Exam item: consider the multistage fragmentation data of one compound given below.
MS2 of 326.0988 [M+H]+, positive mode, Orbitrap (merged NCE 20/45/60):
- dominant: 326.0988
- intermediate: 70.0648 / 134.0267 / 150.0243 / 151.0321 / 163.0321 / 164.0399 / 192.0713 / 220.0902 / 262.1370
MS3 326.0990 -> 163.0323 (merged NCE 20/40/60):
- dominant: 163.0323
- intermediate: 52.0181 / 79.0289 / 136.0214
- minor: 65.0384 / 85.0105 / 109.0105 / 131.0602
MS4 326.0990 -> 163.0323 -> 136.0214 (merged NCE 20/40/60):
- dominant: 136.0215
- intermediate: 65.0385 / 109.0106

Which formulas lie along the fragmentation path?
C14H20N3O2S2+ -(C6H13NO2S)-> C8H7N2S+ -(CHN)-> C7H6NS+
FORMULA	C14H19N3O2S2
SMILES	CCCn1nccc1-c1csc(S(=O)(=O)N2CCCC2)c1
NAME	1-PROPYL-5-[5-(PYRROLIDINE-1-SULFONYL)THIOPHEN-3-YL]-1H-PYRAZOLE
